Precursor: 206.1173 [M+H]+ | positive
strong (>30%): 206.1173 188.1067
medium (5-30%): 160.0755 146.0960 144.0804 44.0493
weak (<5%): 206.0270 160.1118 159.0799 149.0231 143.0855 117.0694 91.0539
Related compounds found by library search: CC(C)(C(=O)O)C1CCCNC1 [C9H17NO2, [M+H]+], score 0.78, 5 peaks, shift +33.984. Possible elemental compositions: C12H15NO2 (-1.2 ppm), C7H16ClN5 (+2.9 ppm), C5H15N7S (-4.6 ppm). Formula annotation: C12H15NO2. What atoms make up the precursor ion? C12H16NO2+. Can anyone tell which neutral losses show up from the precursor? H2O (water) to 188.1067, CH2O2 (formic acid (or H2O + CO)) to 160.1118. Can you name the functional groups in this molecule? carboxylic acid; secondary amine; benzene ring; piperidine. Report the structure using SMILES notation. O=C(O)C1CNCC(c2ccccc2)C1. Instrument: Orbitrap ID-X. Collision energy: NCE 20.
